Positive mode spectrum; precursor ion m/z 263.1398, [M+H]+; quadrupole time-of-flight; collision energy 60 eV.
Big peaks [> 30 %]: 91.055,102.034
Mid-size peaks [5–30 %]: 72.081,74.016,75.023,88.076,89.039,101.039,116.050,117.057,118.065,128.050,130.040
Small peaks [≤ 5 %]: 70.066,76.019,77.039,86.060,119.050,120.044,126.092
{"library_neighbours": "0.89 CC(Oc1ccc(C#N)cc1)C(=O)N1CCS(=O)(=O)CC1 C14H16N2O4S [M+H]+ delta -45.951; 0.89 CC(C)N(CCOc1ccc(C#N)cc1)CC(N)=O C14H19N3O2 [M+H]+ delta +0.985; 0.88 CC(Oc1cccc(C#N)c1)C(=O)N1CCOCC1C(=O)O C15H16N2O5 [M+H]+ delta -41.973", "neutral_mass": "262.1317", "formula": "C14H18N2O3", "fragments": "117.057 C8H7N+; 116.050 C8H6N+; 102.034 C7H4N+; 91.055 C7H7+; 75.023 C6H3+", "smiles": "CC(Oc1cccc(C#N)c1)C(=O)N(C)C(C)CO"}
